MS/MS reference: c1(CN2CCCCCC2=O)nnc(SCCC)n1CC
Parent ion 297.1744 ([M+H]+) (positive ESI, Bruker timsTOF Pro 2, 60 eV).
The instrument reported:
strong (>30%): 98.097 102.013 114.012 130.044
medium (5-30%): 81.071 83.062 99.001 114.092 142.044 156.060
weak (<5%): 69.070 79.055 93.058 96.081 108.080 110.073
